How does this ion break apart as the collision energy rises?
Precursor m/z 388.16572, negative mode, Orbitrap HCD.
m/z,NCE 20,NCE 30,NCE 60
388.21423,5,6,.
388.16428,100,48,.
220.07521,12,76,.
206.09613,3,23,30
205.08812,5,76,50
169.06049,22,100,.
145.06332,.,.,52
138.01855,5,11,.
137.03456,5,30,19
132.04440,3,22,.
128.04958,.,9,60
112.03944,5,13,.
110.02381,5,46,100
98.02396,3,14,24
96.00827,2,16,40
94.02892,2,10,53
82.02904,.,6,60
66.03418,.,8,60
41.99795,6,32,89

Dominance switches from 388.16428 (C23H22N3O3-) to 110.02381 (C5H4NO2-) across the collision energy range.
ADDUCT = [M-H]-
FORMULA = C23H23N3O3
SMILES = COc1cc(CCC(=O)NCC(c2ccccc2)c2c[nH]c3ccccc23)on1
